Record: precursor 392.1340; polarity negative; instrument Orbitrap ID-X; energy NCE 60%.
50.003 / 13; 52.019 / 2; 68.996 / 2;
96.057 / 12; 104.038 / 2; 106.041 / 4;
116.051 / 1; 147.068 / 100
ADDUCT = [M-H]-
CANDIDATE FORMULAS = C18H18F3N5O2 (0.0 ppm), C14H28N5O2PS2 (-2.4 ppm), C15H28ClN5OS2 (-2.8 ppm), C15H19F4N5O3 (-2.9 ppm); 60 CHNOPSFCl formulas within 5 ppm
FORMULA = C18H18F3N5O2
PRECURSOR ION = C18H17F3N5O2-
FRAGMENTS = 147.068 C7H7N4-
GROUPS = urea; benzene ring; pyrazole; pyrimidine; trifluoromethyl
SMILES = Cc1cc2nccc(NC(=O)NCc3ccc(COCC(F)(F)F)cc3)n2n1
NAME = 3-{2-methylpyrazolo[1,5-a]pyrimidin-7-yl}-1-({4-[(2,2,2-trifluoroethoxy)methyl]phenyl}methyl)urea
